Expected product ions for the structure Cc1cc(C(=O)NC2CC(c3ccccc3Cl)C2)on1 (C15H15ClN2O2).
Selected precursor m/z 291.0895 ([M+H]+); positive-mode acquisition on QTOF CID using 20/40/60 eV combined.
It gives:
strong (>30%): 115.055 125.016 128.063 129.070 130.078 165.047
medium (5-30%): 127.053
weak (<5%): 82.030 89.039 99.000 150.024 291.091
